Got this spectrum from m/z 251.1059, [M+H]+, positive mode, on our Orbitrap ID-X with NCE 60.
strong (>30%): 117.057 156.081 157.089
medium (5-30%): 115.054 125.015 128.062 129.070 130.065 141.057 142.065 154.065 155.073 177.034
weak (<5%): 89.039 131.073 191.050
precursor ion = C12H16ClN4+
formula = C12H15ClN4
smiles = CNC(C)c1cn(-c2ccc(Cl)cc2C)nn1
